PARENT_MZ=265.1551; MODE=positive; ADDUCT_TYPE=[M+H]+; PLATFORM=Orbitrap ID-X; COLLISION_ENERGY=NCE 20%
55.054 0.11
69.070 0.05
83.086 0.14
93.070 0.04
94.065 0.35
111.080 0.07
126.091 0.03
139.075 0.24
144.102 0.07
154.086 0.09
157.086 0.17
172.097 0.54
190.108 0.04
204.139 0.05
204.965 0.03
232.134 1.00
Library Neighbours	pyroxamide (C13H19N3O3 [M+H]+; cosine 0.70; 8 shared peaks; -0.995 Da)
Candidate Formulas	C14H20N2O3 (+1.6 ppm), C11H21FN2O4 (-2.7 ppm), C12H25O4P (-4.6 ppm); 6 CHNOPSFCl formulas within 5 ppm
Formula	C14H20N2O3
Precursor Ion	C14H21N2O3+
Fragments	232.134 C14H18NO2+, 172.097 C8H14NO3+, 157.086 C8H13O3+, 154.086 C8H12NO2+, 139.075 C8H11O2+, 94.065 C6H8N+, 83.086 C6H11+, 55.054 C4H7+
Np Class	Amino acids and Peptides / Small peptides / Dipeptides
Name	Vorinostat
Smiles	O=C(CCCCCCC(=O)Nc1ccccc1)NO
Reported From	Humicola fuscoatra
